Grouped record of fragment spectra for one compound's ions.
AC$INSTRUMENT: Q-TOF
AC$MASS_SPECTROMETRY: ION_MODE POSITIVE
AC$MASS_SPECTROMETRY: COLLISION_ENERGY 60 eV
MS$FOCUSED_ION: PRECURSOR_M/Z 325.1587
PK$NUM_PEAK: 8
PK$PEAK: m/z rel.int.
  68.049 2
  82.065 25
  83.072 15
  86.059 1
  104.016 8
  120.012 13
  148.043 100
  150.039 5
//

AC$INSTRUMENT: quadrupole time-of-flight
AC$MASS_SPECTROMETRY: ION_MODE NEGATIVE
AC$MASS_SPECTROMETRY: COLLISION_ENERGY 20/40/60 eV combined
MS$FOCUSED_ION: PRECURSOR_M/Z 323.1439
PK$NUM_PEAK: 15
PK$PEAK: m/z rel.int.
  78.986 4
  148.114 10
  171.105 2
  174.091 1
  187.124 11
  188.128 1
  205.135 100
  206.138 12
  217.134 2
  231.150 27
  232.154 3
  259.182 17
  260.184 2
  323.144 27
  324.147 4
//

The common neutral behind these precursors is 324.1514 from 325.1587 as [M+H]+, 324.1512 from 323.1439 as [M-H]-.
{"formula": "C16H24N2O3S", "fragments": "from the [M-H]- precursor, 259.182 C16H23N2O-, 231.150 C14H19N2O-, 205.135 C12H17N2O-, 187.124 C12H15N2-, 148.114 C10H14N-", "smiles": "Cc1cccc(C(C)C)c1NC(=O)CN1CCS(=O)(=O)CC1", "name": "2-(1,1-dioxo-1lambda6-thiomorpholin-4-yl)-N-[2-methyl-6-(propan-2-yl)phenyl]acetamide"}
